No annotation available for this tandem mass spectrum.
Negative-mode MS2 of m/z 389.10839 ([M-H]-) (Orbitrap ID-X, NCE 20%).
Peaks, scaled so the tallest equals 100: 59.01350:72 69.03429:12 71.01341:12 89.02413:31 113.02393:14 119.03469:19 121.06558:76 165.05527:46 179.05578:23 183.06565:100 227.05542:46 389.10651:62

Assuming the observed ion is [M-H]-, M is 389.10839 + 1.0073 = 390.1157 Da.
There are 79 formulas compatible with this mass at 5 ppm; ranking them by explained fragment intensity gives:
C16H22O11 -1.4 ppm, 100%
C15H17F3N4O5 +1.4 ppm, 100%
C12H18F4N4O6 -1.5 ppm, 100%
C13H14N10O5 +2.1 ppm, 100%
Result: C16H22O11 (-1.4 ppm, RDBE 6). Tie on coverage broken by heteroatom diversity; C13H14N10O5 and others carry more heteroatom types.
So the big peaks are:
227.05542 C10H11O6-, loss of an anhydrohexose (C6H10O5)
183.06565 C9H11O4-, loss of C7H10O7
179.05578 C6H11O6-, loss of C10H10O5
165.05527 C9H9O3-, loss of C7H12O8
121.06558 C8H9O-, loss of C8H12O10
119.03469 C4H7O4-, loss of C12H14O7
113.02393 C5H5O3-, loss of C11H16O8; hexuronic-acid or hexose ring fragment
89.02413 C3H5O3-, loss of C13H16O8
59.01350 C2H3O2-, loss of C14H18O9; acetate or sugar cross-ring ion
Pieces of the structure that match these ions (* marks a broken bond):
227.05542 *OC1OC=C(C(=O)O)C2CC(=O)OC(C)C12
179.05578 *OC1OC(CO)C(O)C(O)C1O
165.05527 *C1=COC(*)C2C(C)OC(=O)CC12
119.03469 *OC(CO)C(O)C(*)O
Pretty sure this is CC1OC(=O)CC2C(C(=O)O)=COC(OC3OC(CO)C(O)C(O)C3O)C12 - formula checks out as C16H22O11.
Remember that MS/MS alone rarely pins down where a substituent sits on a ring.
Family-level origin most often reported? Oleaceae
